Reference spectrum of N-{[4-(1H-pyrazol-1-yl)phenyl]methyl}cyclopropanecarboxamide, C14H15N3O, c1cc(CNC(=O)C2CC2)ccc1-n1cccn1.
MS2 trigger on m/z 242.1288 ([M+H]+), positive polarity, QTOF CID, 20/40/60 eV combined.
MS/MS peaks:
<pre>
77.039,"71" (C6H5+)
89.039,"55" (C7H5+)
90.046,"73" (C7H6+)
103.055,"90"
127.054,"62"
128.062,"125"
130.066,"150" (C9H8N+)
145.076,"99" (C9H9N2+)
157.077,"1000" (C10H9N2+)
</pre>
CCS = 161.8
